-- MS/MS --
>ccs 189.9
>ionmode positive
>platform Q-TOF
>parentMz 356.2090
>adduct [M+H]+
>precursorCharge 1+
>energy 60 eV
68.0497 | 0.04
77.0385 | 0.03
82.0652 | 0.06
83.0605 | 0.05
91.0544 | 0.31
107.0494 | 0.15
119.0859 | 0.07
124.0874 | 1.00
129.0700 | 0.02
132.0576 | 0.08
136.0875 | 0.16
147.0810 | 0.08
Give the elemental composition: C19H25N5O2
What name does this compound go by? 3-[(5-cyclopropyl-4-methyl-4H-1,2,4-triazol-3-yl)methyl]-3-methyl-1-(2,3,4,5-tetrahydro-1-benzoxepin-5-yl)urea
Putative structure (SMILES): CN(Cc1nnc(C2CC2)n1C)C(=O)NC1CCCOc2ccccc21
